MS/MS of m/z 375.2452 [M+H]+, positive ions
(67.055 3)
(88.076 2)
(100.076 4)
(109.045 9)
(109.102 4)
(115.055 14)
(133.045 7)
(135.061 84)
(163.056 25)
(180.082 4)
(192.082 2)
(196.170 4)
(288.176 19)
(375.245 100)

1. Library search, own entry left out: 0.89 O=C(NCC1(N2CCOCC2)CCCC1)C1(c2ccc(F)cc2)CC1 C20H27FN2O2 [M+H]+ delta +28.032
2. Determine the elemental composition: C22H31FN2O2
3. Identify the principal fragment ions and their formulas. 288.176 C18H23FNO+, 196.170 C12H22NO+, 180.082 C10H11FNO+, 163.056 C10H8FO+, 135.061 C9H8F+, 133.045 C9H6F+, 115.055 C9H7+, 109.045 C7H6F+
4. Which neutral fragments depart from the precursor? C4H9NO (morpholine) to 288.176
5. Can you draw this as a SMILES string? O=C(NCC1(CN2CCOCC2)CCCCC1)C1(c2cccc(F)c2)CC1
6. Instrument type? Bruker timsTOF Pro 2
7. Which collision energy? 20/40/60 eV combined
8. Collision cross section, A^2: 189.8
